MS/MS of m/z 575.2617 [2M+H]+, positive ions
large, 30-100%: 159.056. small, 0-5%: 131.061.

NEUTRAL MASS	287.1270
FORMULA	C15H17N3O3
FRAGMENTS	159.056 C9H7N2O+, 131.061 C8H7N2+
SMILES	Cn1cnc2cc(C(=O)OCC(=O)N3CCCC3)ccc21
INSTRUMENT	Bruker timsTOF Pro 2
COLLISION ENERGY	60 eV
CCS	233.3
